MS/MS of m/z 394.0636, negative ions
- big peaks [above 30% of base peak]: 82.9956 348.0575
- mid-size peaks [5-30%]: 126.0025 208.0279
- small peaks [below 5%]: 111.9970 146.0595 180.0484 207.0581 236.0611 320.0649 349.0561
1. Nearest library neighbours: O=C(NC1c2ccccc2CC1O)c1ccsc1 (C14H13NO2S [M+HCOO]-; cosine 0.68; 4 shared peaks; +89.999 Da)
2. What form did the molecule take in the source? [M+HCOO]-
3. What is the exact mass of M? 349.0652
4. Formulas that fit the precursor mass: C16H16ClN3O2S (+0.6 ppm), C16H13ClF5N (-0.8 ppm), C12H14F2N3O5P (+4.2 ppm), C14H12F5N3S (-5.2 ppm); 105 CHNOPSFCl formulas within 10 ppm
5. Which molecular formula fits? C16H16ClN3O2S
6. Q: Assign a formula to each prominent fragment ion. 348.0575 C16H15ClN3O2S-, 236.0611 C11H11ClN3O-, 208.0279 C9H7ClN3O-, 126.0025 C5H4NOS-, 82.9956 C4H3S-
7. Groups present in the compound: amide; pyridine; piperidine; thiophene; aryl chloride
8. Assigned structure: O=C(NC1CCN(C(=O)c2ccncc2Cl)CC1)c1ccsc1
9. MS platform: Bruker timsTOF Pro 2
10. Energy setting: 40 eV
11. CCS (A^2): 190.1
